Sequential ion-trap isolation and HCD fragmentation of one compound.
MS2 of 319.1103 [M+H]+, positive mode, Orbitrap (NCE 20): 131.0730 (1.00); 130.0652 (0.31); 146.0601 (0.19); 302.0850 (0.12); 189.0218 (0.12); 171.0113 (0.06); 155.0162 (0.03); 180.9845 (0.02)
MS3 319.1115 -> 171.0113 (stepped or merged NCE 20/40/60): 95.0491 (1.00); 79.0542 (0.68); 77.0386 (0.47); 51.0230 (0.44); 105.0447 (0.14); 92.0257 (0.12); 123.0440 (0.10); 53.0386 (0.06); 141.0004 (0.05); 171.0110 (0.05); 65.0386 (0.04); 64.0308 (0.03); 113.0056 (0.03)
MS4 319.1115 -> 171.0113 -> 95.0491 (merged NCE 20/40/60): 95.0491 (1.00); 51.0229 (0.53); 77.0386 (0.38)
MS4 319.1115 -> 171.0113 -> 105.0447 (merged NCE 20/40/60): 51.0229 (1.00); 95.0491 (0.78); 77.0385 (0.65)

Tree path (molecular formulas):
C16H19N2O3S+ -(C9H12N2)-> C7H7O3S+ -(CO2S)-> C6H7O+
Question: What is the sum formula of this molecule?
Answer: C16H18N2O3S
Question: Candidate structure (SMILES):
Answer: COc1ccccc1S(=O)(=O)NC1Cc2ccccc2C1N
